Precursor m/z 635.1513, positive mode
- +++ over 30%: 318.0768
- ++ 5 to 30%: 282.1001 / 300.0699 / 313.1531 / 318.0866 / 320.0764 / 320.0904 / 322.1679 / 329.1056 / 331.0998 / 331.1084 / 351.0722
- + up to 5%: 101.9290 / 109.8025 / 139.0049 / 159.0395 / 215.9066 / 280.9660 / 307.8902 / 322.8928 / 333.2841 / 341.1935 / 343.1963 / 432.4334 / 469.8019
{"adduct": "[2M+H]+", "formula": "C16H15NO4S", "groups": "carboxylic acid, amide, benzene ring, morpholine, thiophene", "smiles": "C1CN(C(=O)c2cccc(C(=O)O)c2)CC(c2ccsc2)O1", "instrument": "Bruker timsTOF Pro 2", "collision_energy": "20 eV", "ccs": "236.8"}
